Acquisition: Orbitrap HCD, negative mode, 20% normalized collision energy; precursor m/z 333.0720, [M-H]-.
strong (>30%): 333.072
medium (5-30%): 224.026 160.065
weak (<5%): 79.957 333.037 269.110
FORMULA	C16H15FN2O3S
SMILES	CN1C(=O)Cc2cc(NS(=O)(=O)Cc3ccc(F)cc3)ccc21
